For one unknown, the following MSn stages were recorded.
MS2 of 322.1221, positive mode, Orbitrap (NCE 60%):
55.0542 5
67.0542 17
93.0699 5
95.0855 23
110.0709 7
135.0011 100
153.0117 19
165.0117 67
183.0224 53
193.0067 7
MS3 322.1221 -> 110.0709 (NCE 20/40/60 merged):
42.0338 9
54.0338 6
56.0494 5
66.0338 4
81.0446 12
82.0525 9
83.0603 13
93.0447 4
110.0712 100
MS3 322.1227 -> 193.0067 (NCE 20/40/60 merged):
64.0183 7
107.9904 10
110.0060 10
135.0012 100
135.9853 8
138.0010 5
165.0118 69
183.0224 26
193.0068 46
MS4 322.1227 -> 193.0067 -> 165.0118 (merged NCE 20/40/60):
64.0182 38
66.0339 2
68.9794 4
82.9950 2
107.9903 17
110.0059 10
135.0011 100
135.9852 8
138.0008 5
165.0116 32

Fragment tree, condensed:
C15H20N3O3S+ -(C7H15NO)-> C8H5N2O2S+ -(CO)-> C7H5N2OS+
What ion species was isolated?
[M+H]+
Elemental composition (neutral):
C15H19N3O3S
Which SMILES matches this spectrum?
O=C(Cn1cnc2sccc2c1=O)NCC1(O)CCCCC1
